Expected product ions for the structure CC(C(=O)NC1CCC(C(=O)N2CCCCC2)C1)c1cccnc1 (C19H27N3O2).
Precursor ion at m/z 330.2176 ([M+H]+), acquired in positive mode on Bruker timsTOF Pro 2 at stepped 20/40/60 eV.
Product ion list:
mz:69.070 int:5
mz:77.039 int:6
mz:78.034 int:8
mz:86.097 int:18
mz:106.066 int:64
mz:112.076 int:35
mz:133.076 int:14
mz:134.061 int:100
mz:161.096 int:6
mz:180.139 int:13
mz:245.129 int:11
mz:330.218 int:86
Collision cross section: 186.5
